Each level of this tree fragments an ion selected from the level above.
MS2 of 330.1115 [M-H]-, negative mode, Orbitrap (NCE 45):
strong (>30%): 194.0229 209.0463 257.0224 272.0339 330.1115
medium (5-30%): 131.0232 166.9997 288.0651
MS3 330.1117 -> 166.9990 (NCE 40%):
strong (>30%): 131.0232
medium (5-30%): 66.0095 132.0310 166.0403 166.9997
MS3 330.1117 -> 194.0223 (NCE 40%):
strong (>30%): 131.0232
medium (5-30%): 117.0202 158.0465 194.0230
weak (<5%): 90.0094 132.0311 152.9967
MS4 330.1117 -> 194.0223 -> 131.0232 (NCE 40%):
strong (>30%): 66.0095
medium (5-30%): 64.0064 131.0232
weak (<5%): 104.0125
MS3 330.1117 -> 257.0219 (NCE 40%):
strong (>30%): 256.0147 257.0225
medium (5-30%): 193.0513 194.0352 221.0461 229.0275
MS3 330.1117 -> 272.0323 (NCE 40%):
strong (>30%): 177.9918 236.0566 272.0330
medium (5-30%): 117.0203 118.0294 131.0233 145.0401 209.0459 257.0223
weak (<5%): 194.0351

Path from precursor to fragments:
C16H17ClN5O- -(C4H11N)-> C12H6ClN4O-
C16H17ClN5O- -(C4H10)-> C12H7ClN5O-
1. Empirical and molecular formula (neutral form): C16H18ClN5O
2. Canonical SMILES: c1cc(CNc2nc(Cl)nc3c2ncn3C(C)C)ccc1OC
